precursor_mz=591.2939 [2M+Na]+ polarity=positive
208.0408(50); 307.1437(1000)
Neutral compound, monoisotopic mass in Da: 284.1525
What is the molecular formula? C17H20N2O2
Sum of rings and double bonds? 9
Candidate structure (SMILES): n1c(C)ccc2cccc(OC(=O)N3CCCCCC3)c12
Instrument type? Bruker timsTOF Pro 2
CE: 40 eV
CCS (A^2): 230.0
